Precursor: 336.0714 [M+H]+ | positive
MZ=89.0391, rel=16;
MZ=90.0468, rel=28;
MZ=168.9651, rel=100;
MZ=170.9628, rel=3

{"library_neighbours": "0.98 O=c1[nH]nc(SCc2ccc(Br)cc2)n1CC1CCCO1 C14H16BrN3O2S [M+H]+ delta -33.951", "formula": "C15H18BrN3O", "smiles": "CCC(=O)N(CCn1ccnc1)Cc1ccccc1Br", "instrument": "Bruker timsTOF Pro 2", "collision_energy": "60 eV", "ccs": "164.3"}
